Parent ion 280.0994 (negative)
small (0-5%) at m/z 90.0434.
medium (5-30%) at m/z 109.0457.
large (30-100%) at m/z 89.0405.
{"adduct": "[M-H]-", "candidate_formulas": "C14H16FNO4 (+1.2 ppm), C15H12FN5 (-3.5 ppm), C8H17FN5O3P (+4.9 ppm); 26 CHNOPSFCl formulas within 10 ppm", "formula": "C14H16FNO4", "precursor_ion": "C14H15FNO4-", "fragments": "109.0457 C7H6F-", "smiles": "COC1(C(=O)O)CCN(C(=O)c2cccc(F)c2C)C1", "instrument": "Bruker timsTOF Pro 2", "collision_energy": "60 eV", "ccs": "165.7"}
